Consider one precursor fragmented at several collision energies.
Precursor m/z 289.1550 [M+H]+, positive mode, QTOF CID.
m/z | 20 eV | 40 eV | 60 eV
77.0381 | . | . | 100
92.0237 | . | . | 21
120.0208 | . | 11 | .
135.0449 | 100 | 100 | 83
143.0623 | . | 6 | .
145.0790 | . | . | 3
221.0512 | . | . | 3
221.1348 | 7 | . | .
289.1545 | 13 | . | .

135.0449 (C8H7O2+) dominates at low energy and 77.0381 (C6H5+) at high energy.
Key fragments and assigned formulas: 135.0449 C8H7O2+; 120.0208 C7H4O2+; 77.0381 C6H5+
Which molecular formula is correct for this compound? C16H20N2O3
Give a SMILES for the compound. O(C)c1ccccc1C(=O)N1CCN(C(=O)C2CC2)CC1
Which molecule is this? 1-cyclopropanecarbonyl-4-(2-methoxybenzoyl)piperazine
